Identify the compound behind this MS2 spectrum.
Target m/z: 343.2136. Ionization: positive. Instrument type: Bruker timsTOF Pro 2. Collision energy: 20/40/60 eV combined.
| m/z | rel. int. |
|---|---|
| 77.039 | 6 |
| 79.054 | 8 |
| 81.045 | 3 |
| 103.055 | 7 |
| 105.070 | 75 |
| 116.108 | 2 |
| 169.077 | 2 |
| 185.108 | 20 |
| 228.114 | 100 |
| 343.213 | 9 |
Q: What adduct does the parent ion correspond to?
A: [M+H]+
Q: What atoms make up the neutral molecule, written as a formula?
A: C19H26N4O2
Q: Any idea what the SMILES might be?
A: c1cnc(CNC(=O)N2CCOCC2CC)n1CCc1ccccc1
